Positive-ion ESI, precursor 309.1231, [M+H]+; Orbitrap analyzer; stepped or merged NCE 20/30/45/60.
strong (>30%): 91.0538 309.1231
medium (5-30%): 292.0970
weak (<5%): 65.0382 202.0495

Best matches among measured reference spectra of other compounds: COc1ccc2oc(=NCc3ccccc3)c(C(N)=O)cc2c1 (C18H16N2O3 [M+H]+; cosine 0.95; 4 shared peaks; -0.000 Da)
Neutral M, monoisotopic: 308.1161
Formula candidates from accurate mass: C10H17F5N2O3 (-0.4 ppm), C18H16N2O3 (-0.9 ppm), C10H20N4O5S (+1.2 ppm), C14H20F3O2P (+1.7 ppm), C13H16F4N2O2 (+3.4 ppm); 23 CHNOPSFCl formulas within 5 ppm
Anyone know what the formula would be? C18H16N2O3
Parent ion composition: C18H17N2O3+
Peak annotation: 292.0970 C18H14NO3+; 91.0538 C7H7+
Any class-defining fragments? 91.0538 = benzyl/tropylium
Elucidated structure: COc1cccc2cc(C(N)=O)c(=NCc3ccccc3)oc12
